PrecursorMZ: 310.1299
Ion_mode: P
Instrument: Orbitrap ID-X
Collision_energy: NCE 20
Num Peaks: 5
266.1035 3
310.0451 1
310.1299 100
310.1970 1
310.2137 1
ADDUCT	[M+H]+
NEUTRAL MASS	309.1226
CANDIDATE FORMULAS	C16H15N5O2 (+0.2 ppm), C10H20ClF4N3O (-1.6 ppm), C13H24FNO2S2 (-2.0 ppm); 15 CHNOPSFCl formulas within 5 ppm
FORMULA	C16H15N5O2
FRAGMENTS	266.1035 C14H12N5O+
RDBE	12
GROUPS	pyridine, morpholine
SMILES	c1ccc(-c2nc(-c3ccnc(N4CCOCC4)c3)no2)nc1
NAME	4-{4-[5-(PYRIDIN-2-YL)-1,2,4-OXADIAZOL-3-YL]PYRIDIN-2-YL}MORPHOLINE
